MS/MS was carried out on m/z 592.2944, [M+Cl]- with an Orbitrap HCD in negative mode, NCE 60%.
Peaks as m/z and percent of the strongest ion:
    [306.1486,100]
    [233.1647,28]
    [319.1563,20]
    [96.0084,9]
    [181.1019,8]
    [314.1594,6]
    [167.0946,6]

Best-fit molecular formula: C34H43N3O4. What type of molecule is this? Carboxylic acids and derivatives / Amino acids, peptides, and analogues. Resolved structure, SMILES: c1cccc(-c2ccc(CCCC(CC(=O)NO)C(=O)NC(C(=O)NC(C)c3ccccc3)C(C)(C)C)cc2C)c1.
